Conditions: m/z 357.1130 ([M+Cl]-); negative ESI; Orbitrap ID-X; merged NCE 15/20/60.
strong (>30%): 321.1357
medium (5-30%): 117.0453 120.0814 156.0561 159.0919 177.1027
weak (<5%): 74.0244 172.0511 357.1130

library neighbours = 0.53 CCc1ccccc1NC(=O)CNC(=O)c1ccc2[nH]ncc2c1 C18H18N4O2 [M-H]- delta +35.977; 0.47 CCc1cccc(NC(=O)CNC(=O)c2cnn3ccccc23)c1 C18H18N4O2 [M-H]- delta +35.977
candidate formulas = C15H27FO2S2 (-0.2 ppm), C12H24Cl2N6 (-1.1 ppm), C18H18N4O2 (+1.9 ppm), C7H21ClF2N8O2 (-2.5 ppm), C17H23ClN2O2 (-3.7 ppm); 21 CHNOPSFCl formulas within 5 ppm
formula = C18H18N4O2
precursor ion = C18H18ClN4O2-
neutral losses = ClH (hydrogen chloride) to 321.1357
smiles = N(C(=O)CNC(=O)c1ccc2[nH]ncc2c1)c1c(C)cccc1C
